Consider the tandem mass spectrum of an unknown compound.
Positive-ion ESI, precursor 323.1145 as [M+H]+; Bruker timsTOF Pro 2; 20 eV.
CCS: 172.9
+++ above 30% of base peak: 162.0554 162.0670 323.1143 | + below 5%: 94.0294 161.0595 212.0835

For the [M+H]+ case the neutral comes to 323.1145 - 1.0073 = 322.1072 Da.
Neutral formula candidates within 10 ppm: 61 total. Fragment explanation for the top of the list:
C10H14N10OS -0.2 ppm, 100%
C14H15FN4O4 -1.6 ppm, 100%
C17H14N4O3 +2.0 ppm, 100%
C15H19N2O4P -3.2 ppm, 100%
C16H19ClN2O3 -3.7 ppm, 100%
Coverage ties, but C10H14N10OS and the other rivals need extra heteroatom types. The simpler C17H14N4O3 is right (+2.0 ppm; RDBE 13).
Reading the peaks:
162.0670 C8H8N3O+, loss of C9H7NO2
162.0554 C9H8NO2+, loss of C8H7N3O
Fragment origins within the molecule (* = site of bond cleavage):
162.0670 *Oc1cccc(-n2cncn2)c1
162.0554 *Cc1nc(-c2ccco2)oc1C
Top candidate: 1-(3-{[2-(furan-2-yl)-5-methyl-1,3-oxazol-4-yl]methoxy}phenyl)-1H-1,2,4-triazole, C17H14N4O3, SMILES Cc1oc(-c2ccco2)nc1COc1cccc(-n2cncn2)c1
Be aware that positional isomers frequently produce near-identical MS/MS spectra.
